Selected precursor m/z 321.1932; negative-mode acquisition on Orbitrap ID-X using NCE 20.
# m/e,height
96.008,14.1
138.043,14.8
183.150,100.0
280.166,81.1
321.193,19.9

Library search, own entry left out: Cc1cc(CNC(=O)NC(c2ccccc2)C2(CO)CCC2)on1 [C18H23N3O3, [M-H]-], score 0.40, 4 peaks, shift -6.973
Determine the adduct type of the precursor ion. [M-H]-
Possible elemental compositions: C16H26N4O3 (0.0 ppm), C16H34O2S2 (+1.4 ppm), C10H27N8O2P (+3.2 ppm), C13H27FN4O4 (-3.6 ppm); 9 CHNOPSFCl formulas within 5 ppm
Determine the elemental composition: C16H26N4O3
Top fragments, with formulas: 280.166 C14H22N3O3-, 183.150 C10H19N2O-, 138.043 C6H6N2O2-
Report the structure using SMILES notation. Cc1noc(C)c1NC(=O)N1CCCC(CNC(=O)C(C)C)C1
